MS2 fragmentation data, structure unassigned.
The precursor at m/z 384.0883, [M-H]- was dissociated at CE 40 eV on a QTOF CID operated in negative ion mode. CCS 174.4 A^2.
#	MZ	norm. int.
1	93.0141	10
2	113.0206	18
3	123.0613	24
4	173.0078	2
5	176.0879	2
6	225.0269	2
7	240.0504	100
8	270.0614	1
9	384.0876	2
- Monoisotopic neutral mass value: 385.0959
- What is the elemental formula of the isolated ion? C18H17F3NO3S-
- m/z 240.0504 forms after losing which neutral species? C7H6F2O
- Top-ranked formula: C18H18F3NO3S
- Moieties: sulfonamide, benzene ring, aryl fluoride
- SMILES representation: Cc1cc(F)ccc1S(=O)(=O)NC1(c2ccc(F)cc2F)CCOCC1
- Title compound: N-[4-(2,4-difluorophenyl)oxan-4-yl]-4-fluoro-2-methylbenzene-1-sulfonamide
